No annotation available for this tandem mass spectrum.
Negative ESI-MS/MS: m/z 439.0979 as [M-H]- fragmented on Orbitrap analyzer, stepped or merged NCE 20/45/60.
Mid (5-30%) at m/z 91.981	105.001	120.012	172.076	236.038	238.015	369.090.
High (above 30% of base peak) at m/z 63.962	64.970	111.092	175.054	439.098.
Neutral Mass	440.1051
Precursor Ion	C17H22F3N2O4S2-
Fragments	111.092 C6H11N2-, 64.970 HO2S-, 63.962 O2S-
Formula	C17H23F3N2O4S2
Rdbe	6
Groups	sulfonamide; benzene ring; piperidine; trifluoromethyl
Smiles	O=S(=O)(Cc1ccc(C(F)(F)F)cc1)NCC1CCN(S(=O)(=O)C2CC2)CC1
